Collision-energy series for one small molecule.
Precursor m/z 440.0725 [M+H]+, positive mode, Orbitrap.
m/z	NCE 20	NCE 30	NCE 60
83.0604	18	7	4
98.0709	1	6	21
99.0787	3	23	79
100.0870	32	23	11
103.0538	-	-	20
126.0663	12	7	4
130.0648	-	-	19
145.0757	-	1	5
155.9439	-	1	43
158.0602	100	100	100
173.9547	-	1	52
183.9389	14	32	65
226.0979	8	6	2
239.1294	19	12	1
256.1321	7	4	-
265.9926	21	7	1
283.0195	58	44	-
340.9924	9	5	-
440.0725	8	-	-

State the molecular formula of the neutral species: C20H18BrN5O2
Best-matching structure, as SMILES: Cc1ccc2[nH]c(-c3nc(CCN(C)C(=O)c4cncc(Br)c4)no3)cc2c1
Best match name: 5-BROMO-N-METHYL-N-{2-[5-(5-METHYL-1H-INDOL-2-YL)-1,2,4-OXADIAZOL-3-YL]ETHYL}PYRIDINE-3-CARBOXAMIDE
